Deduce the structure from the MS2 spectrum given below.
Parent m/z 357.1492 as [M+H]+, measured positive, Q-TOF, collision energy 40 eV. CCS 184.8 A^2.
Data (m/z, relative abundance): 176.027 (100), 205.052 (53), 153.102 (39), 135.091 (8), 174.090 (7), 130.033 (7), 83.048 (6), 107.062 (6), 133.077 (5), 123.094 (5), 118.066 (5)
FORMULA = C19H21ClN4O
SMILES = Cn1ccnc1C1OCCC1CNCc1cc(Cl)cc2cccnc12
